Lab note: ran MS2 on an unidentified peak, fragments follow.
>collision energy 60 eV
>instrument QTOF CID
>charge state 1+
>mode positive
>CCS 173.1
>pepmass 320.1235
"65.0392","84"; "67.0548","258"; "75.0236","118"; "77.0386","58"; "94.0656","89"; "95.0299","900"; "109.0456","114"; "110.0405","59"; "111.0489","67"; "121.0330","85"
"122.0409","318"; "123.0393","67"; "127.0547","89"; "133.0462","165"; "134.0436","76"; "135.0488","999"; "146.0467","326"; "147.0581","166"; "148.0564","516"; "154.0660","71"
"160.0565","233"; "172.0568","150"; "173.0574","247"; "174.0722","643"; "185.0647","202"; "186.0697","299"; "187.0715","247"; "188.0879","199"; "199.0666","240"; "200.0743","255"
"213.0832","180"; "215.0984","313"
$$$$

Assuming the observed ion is [M+H]+, M is 320.1235 - 1.0073 = 319.1162 Da.
The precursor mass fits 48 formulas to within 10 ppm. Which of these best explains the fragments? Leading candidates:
C13H19F2N3O2S -1.2 ppm, 92%
C11H13F4N7 -2.0 ppm, 90%
C16H18FN3OS +2.4 ppm, 100%
C18H19ClFNO +7.2 ppm, 89%
C9H15F2N9S +7.2 ppm, 97%
Scoring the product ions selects C16H18FN3OS (mass error +2.4 ppm, RDBE 9).
With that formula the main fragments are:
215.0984 C13H12FN2+, loss of C3H7NOS
213.0832 C13H10FN2+, loss of C3H9NOS
200.0743 C12H9FN2+, loss of C4H10NOS
199.0666 C12H8FN2+, loss of C4H11NOS
185.0647 C12H8FN+, loss of C4H11N2OS
172.0568 C11H7FN+, loss of C5H12N2OS
109.0456 C7H6F+, loss of C9H13N3OS; fluorobenzyl
95.0299 C6H4F+, loss of C10H15N3OS
77.0386 C6H5+, loss of C10H14FN3OS; phenyl
Fragment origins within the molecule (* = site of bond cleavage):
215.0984 *Cc1nn(-c2ccc(F)cc2)c2c1CCC2
213.0832 *Cc1nn(-c2ccc(F)cc2)c2c1CCC2
200.0743 *c1nn(-c2ccc(F)cc2)c2c1CCC2
199.0666 *c1nn(-c2ccc(F)cc2)c2c1CCC2
Result: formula C16H18FN3OS, SMILES NC(=O)CCSCc1nn(-c2ccc(F)cc2)c2c1CCC2
Be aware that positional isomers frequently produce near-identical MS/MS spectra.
